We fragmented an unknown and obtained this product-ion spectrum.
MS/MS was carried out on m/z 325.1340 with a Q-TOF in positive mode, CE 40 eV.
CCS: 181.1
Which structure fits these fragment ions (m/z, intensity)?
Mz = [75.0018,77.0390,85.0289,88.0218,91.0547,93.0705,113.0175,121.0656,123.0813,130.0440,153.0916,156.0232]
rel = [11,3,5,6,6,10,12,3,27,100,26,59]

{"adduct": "[M+H]+", "neutral_mass": "324.1256", "precursor_ion": "C14H21N4O3S+", "fragments": "156.0232 C5H6N3OS+; 153.0916 C9H13O2+; 130.0440 C4H8N3S+; 123.0813 C8H11O+; 113.0175 C4H5N2S+; 93.0705 C7H9+; 91.0547 C7H7+; 85.0289 C4H5O2+", "formula": "C14H20N4O3S", "rdbe": "7", "groups": "methoxy, urea, furan", "smiles": "o1c(CC)ccc1C(COC)NC(=O)Nc1nnc(CC)s1"}
